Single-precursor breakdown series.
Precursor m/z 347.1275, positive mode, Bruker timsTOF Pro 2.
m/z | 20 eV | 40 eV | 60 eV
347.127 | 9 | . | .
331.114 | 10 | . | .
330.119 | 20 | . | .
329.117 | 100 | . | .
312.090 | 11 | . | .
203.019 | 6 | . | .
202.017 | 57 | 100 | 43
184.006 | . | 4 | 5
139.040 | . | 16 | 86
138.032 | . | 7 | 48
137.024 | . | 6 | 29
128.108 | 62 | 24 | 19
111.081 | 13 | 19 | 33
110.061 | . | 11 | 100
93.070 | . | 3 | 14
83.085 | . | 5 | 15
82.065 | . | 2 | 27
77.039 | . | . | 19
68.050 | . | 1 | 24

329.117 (C14H21N2O5S+) dominates at low energy and 110.061 (C6H8NO+) at high energy.
Question: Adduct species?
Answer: [M+H]+
Question: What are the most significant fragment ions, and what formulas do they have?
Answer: 329.117 C14H21N2O5S+, 312.090 C14H18NO5S+, 202.017 C7H8NO4S+, 139.040 C7H7O3+, 128.108 C7H14NO+, 111.081 C7H11O+, 110.061 C6H8NO+, 93.070 C7H9+
Question: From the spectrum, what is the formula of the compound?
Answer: C14H22N2O6S
Question: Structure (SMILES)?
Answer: Cc1oc(C)c(S(N)(=O)=O)c1C(=O)NCCC1(O)CCCOC1
Question: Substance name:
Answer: N-[2-(3-hydroxyoxan-3-yl)ethyl]-2,5-dimethyl-4-sulfamoylfuran-3-carboxamide
